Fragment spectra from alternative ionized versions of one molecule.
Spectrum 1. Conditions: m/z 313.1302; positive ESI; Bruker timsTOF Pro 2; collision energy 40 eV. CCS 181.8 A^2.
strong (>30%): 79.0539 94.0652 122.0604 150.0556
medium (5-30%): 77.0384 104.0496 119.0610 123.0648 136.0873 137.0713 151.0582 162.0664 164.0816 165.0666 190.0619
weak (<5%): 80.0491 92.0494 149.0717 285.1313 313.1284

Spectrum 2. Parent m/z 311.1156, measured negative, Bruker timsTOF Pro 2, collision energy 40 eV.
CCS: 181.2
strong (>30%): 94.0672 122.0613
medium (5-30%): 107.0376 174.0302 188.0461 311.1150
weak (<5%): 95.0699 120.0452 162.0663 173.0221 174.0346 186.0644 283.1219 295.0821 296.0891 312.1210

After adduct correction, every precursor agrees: 312.1229 from 313.1302 as [M+H]+; 312.1229 from 311.1156 as [M-H]-.
formula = C16H16N4O3
fragments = from the [M+H]+ precursor, 164.0816 C8H10N3O+, 150.0556 C8H8NO2+, 122.0604 C7H8NO+, 119.0610 C7H7N2+, 94.0652 C6H8N+
smiles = CCc1cc(C(=O)Nc2cc(-c3ccco3)nn2C)cc(=O)[nH]1
